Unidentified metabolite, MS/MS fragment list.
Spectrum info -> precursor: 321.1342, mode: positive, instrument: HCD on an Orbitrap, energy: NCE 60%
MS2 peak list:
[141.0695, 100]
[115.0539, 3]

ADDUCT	[M+H]+
FORMULA	C18H16N4O2
SMILES	O=c1c2cnn(CCO)c2ncn1Cc1cccc2ccccc12
